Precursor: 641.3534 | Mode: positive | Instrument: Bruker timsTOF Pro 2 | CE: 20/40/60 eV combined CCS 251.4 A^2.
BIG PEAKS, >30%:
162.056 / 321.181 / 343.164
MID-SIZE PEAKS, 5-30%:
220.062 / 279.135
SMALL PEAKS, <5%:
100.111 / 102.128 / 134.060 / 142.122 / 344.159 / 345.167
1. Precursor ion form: [2M+H]+
2. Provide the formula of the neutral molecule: C17H24N2O4
3. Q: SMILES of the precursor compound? O(CC(=O)N(C(C)C)C(C)C)C(=O)c1cccc(NC(C)=O)c1
